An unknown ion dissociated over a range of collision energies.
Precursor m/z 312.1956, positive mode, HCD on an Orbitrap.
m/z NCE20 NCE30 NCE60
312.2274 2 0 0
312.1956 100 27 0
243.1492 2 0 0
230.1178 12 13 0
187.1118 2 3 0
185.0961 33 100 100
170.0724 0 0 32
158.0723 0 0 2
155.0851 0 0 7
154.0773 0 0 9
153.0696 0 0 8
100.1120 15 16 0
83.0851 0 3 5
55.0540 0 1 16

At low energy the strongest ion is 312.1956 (C20H26NO2+), but at high energy 185.0961 (C13H13O+) outgrows it.
{"adduct": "[M+H]+", "fragments": "230.1178 C14H16NO2+; 185.0961 C13H13O+; 170.0724 C12H10O+; 100.1120 C6H14N+; 55.0540 C4H7+", "formula": "C20H25NO2", "smiles": "COc1ccc2cc(C(C)C(=O)NC3CCCCC3)ccc2c1"}
